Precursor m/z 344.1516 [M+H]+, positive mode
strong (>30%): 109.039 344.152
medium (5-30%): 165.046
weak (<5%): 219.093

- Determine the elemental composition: C17H18FN5O2
- Write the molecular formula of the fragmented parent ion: C17H19FN5O2+
- Assign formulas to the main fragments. 219.093 C12H12FN2O+, 165.046 C8H6FN2O+, 109.039 C5H5N2O+
- Connectivity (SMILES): Cn1cc(C(=O)NC2CCN(c3nc4c(F)cccc4o3)CC2)cn1
- Instrument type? Orbitrap ID-X
- Which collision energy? NCE 15/20/30/60 merged
